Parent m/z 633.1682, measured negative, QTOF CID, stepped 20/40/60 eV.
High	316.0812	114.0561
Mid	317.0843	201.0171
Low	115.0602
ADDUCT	[2M-H]-
NEUTRAL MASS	317.0875
FORMULA	C14H14F3NO4
GROUPS	carboxylic acid, amide, benzene ring, pyrrolidine, trifluoromethyl
SMILES	c1c(CC(=O)N2CCCC2C(=O)O)cccc1OC(F)(F)F
